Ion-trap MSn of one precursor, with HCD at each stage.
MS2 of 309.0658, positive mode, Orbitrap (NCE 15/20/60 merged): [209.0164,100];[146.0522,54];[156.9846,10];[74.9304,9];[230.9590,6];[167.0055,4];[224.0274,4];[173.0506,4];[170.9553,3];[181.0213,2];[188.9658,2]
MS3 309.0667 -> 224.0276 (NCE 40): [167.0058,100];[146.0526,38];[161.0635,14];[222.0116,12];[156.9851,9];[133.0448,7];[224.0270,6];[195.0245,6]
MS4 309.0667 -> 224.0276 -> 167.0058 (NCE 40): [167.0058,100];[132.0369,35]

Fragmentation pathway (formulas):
C12H11ClFN6O+ -(CH3N5)-> C11H8ClFNO+ -(C2H3NO)-> C9H5ClF+
adduct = [M+H]+
formula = C12H10ClFN6O
smiles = Nc1nnnn1NCc1ccc(-c2ccc(F)c(Cl)c2)o1
